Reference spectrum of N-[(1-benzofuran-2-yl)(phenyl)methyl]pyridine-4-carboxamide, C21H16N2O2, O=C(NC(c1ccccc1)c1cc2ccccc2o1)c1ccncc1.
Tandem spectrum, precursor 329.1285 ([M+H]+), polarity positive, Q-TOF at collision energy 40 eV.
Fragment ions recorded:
[80.049, 3%]
[178.078, 17%]
[179.085, 22%]
[207.081, 100%]
[222.091, 3%]
CCS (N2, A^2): 192.6
